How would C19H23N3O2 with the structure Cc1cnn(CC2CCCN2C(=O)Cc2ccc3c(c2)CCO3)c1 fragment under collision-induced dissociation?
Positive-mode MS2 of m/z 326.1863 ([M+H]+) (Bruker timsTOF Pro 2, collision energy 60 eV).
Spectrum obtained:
77.0387 -- 59 C6H5+ / 79.0544 -- 78 C6H7+ / 84.0810 -- 211 C5H10N+ / 103.0546 -- 59 C8H7+ / 105.0703 -- 154 C8H9+ / 133.0655 -- 1000 C9H9O+ / 212.1077 -- 23 C14H14NO+ / 244.1341 -- 25 C15H18NO2+
CCS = 181.6
